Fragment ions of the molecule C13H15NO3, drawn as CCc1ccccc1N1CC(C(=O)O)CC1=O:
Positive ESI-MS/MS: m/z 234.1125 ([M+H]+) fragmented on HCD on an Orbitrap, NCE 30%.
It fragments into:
134.0962: 100 C9H12N+, 234.1123: 21 C13H16NO3+, 106.0649: 8 C7H8N+, 188.1068: 7 C12H14NO+, 206.0811: 3 C11H12NO3+
216.1018: 3 C13H14NO2+, 160.0755: 2 C10H10NO+
